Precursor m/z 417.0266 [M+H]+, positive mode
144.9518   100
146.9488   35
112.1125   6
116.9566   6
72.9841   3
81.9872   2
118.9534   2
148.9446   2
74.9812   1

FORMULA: C17H18Cl2N2O2S2
PRECURSOR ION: C17H19Cl2N2O2S2+
FRAGMENTS: 116.9566 C4H2ClS+; 112.1125 C7H14N+
SMILES: O=C(NCCC1CCN(C(=O)c2sccc2Cl)CC1)c1sccc1Cl
INSTRUMENT: Bruker timsTOF Pro 2
COLLISION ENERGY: 60 eV
CCS: 187.3
